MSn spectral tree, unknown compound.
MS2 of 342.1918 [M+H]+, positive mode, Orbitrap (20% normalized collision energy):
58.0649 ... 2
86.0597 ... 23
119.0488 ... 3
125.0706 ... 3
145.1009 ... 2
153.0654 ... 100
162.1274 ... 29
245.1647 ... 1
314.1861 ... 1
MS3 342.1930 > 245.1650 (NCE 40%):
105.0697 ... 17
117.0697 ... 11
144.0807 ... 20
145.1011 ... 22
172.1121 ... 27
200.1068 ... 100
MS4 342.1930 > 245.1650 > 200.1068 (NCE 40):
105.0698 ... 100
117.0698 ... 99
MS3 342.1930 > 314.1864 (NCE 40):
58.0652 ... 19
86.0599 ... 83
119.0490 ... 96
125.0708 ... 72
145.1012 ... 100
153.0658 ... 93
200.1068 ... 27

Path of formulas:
C18H24N5O2+ -(N2)-> C18H24N3O2+
formula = C18H23N5O2
smiles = c1cccc(C)c1C1CCN(C(=O)c2cn(CC(=O)N(C)C)nn2)C1
name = N,N-dimethyl-2-{4-[3-(2-methylphenyl)pyrrolidine-1-carbonyl]-1H-1,2,3-triazol-1-yl}acetamide
